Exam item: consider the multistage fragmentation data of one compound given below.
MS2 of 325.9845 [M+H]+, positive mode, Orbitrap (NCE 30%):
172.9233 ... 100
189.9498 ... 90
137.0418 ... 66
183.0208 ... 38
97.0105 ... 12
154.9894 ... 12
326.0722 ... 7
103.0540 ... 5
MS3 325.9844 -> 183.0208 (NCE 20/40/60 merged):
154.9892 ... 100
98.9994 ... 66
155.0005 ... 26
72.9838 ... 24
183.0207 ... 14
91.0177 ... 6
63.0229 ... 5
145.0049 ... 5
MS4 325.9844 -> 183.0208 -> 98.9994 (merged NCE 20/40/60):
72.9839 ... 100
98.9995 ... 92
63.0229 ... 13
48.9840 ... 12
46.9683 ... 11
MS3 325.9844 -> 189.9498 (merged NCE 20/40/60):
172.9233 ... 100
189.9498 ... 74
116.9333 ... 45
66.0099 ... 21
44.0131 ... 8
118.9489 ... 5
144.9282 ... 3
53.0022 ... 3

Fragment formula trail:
C13H13BrNO2S+ -(C8H8S)-> C5H5BrNO2+
Q: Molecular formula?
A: C13H12BrNO2S
Q: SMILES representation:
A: C1CC1(CNC(=O)c1ccc(Br)o1)c1ccsc1
